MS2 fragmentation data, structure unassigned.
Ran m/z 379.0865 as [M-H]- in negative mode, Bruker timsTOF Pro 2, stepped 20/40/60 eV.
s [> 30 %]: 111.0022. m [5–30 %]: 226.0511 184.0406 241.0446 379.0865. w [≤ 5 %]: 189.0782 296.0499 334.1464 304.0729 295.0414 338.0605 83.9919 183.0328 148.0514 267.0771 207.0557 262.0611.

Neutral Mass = 380.0943
Precursor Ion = C19H15N4O3S-
Fragments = 241.0446 C13H9N2OS-, 226.0511 C13H8NO3-, 111.0022 C4H3N2S-
Formula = C19H16N4O3S
Rdbe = 14
Groups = amide, thioether, benzene ring, furan, pyrimidine
Smiles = Cc1noc(C)c1NC(=O)c1oc2ccccc2c1CSc1ncccn1
